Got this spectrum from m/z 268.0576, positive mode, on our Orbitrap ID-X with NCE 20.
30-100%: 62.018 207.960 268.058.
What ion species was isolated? [M+Na]+. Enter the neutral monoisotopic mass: 245.0688. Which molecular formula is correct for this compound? C13H11NO4. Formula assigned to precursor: C13H11NNaO4+.
